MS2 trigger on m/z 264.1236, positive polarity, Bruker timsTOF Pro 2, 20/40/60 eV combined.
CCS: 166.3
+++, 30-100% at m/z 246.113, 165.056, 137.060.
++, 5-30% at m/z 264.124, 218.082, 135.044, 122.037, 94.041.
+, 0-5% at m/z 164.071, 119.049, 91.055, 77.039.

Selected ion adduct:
[M+H]+
Possible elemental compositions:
C14H17NO4 (+2.1 ppm), C9H18ClN5O2 (+5.4 ppm), C15H18FNS (+7.3 ppm); 15 CHNOPSFCl formulas within 10 ppm
Molecular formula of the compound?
C14H17NO4
Can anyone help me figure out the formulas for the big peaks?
246.113 C14H16NO3+; 218.082 C12H12NO3+; 165.056 C9H9O3+; 137.060 C8H9O2+; 135.044 C8H7O2+; 122.037 C7H6O2+; 94.041 C6H6O+; 91.055 C7H7+
Write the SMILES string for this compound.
C1(C(=O)NCc2ccc(C(=O)O)c(OC)c2)CCC1
